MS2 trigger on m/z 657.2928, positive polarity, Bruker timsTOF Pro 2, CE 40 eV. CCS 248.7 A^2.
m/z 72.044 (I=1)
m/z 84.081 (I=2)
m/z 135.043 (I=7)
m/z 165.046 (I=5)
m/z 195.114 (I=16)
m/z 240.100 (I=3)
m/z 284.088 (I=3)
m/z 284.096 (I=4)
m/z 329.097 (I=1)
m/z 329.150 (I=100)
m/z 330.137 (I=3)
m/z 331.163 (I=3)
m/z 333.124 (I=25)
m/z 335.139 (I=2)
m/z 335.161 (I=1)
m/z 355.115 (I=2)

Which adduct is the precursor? [2M+H]+. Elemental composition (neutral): C18H20N2O4. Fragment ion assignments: 329.150 C18H21N2O4+; 195.114 C10H15N2O2+; 135.043 C8H7O2+. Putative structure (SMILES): COc1cc(C(=O)N(C)C)ccc1NC(=O)C1CC1c1ccco1.
